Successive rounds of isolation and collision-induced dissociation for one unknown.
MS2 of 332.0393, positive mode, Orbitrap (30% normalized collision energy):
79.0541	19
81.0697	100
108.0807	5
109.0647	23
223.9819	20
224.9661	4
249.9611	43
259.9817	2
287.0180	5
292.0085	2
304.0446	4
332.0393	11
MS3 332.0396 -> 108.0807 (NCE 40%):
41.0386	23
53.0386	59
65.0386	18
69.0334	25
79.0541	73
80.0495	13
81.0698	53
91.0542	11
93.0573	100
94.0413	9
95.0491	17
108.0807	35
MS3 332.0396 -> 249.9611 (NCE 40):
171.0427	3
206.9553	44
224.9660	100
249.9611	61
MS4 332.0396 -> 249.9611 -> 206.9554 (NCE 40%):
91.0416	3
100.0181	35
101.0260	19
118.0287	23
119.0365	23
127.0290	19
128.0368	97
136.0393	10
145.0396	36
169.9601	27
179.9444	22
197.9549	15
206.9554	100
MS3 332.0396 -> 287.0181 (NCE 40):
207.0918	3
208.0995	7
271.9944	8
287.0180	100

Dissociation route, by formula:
C15H15BrN3O+ -(C8H5BrN2O)-> C7H10N+
C15H15BrN3O+ -(C6H10)-> C9H5BrN3O+ -(CHNO)-> C8H4BrN2+
C15H15BrN3O+ -(CH3NO)-> C14H12BrN2+
Selected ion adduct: [M+H]+. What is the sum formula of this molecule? C15H14BrN3O. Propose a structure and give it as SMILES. c12ncc(Br)cc1ccc(NC(=O)C1(C)CC(=C)C1)n2.
